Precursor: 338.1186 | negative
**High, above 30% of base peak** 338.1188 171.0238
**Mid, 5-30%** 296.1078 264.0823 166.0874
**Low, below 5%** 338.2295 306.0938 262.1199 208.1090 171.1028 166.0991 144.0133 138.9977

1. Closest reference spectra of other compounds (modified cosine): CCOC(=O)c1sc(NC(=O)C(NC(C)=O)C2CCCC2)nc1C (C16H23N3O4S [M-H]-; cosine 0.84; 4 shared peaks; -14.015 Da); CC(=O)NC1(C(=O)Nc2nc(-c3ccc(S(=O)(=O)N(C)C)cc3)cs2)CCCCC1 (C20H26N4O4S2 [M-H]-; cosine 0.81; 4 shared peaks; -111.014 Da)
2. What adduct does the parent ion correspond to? [M-H]-
3. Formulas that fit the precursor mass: C15H21N3O4S (+1.8 ppm), C20H18FNO3 (-3.5 ppm), C12H19F2N3O6 (+5.0 ppm); 58 CHNOPSFCl formulas within 10 ppm
4. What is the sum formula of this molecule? C15H21N3O4S
5. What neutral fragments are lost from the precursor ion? C2H2O (ketene) to 296.1078
6. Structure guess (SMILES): COC(=O)Cc1csc(NC(=O)C(NC(C)=O)C2CCCC2)n1
7. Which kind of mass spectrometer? Bruker timsTOF Pro 2
8. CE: 20 eV
9. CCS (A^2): 187.1
